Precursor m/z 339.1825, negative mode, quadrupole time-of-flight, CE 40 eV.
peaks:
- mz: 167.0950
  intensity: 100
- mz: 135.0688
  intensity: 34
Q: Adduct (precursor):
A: [M-H]-
Q: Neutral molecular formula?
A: C19H24N4O2
Q: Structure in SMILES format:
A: COC1CC(c2ncn[nH]2)N(C(=O)Cc2ccc3c(c2)CCCC3)C1
